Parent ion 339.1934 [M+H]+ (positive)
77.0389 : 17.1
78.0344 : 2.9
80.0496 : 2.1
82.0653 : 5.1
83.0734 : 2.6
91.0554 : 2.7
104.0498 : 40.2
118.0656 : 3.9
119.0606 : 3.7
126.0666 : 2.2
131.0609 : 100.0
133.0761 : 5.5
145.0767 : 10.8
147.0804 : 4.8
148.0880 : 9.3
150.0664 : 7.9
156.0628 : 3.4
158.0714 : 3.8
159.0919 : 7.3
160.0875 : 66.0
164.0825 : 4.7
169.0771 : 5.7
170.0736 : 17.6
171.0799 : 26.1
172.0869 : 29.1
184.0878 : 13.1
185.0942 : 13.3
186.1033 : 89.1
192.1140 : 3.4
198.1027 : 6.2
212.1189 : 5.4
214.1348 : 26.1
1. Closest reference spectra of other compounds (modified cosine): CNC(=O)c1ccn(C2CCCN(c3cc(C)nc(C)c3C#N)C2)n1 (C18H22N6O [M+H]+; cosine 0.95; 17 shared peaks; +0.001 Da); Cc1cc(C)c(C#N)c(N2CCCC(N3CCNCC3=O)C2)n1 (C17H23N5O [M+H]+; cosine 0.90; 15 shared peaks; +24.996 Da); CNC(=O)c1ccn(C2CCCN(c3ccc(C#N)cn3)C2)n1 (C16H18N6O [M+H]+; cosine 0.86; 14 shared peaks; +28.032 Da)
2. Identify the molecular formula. C18H22N6O
3. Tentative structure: Cc1cc(NC2CCCN(c3nccn(C)c3=O)C2)c(C#N)c(C)n1
4. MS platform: Bruker timsTOF Pro 2
5. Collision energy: 60 eV
6. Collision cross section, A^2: 181.4
